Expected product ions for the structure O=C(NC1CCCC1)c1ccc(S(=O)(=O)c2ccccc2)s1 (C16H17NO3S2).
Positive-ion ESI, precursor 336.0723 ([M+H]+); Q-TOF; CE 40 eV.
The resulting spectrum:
strong (>30%): 250.9840 125.0066 77.0398 268.0103 189.9638
medium (5-30%): 146.9577 225.0046 141.0014 114.0016 97.0115 110.9910
weak (<5%): 98.0075 98.9907 97.9830 249.9993 110.0068
CCS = 183.7
